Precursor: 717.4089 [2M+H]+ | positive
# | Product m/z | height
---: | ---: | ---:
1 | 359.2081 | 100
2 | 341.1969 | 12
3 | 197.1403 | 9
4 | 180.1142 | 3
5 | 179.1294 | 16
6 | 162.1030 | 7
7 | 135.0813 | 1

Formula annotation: C19H26N4O3. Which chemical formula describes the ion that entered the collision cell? C38H53N8O6+. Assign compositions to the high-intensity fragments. 359.2081 C19H27N4O3+; 341.1969 C19H25N4O2+; 197.1403 C9H17N4O+; 179.1294 C9H15N4+; 162.1030 C9H12N3+. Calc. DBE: 9. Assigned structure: c1(C2CC(O)C(CNC(=O)Cc3ccc(C)c(OC)c3)C2)nncn1C. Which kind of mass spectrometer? Bruker timsTOF Pro 2. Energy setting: stepped 20/40/60 eV. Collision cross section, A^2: 249.4.
